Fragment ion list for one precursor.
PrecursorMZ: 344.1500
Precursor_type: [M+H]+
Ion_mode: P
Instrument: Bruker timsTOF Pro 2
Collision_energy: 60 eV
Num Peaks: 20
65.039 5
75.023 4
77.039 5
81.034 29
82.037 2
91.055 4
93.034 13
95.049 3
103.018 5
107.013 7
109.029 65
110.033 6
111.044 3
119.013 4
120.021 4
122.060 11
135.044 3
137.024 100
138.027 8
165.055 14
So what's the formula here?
C19H21NO5
Assigned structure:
CCOc1ccc(C(=O)Nc2ccc(C(=O)OC)cc2)cc1OCC
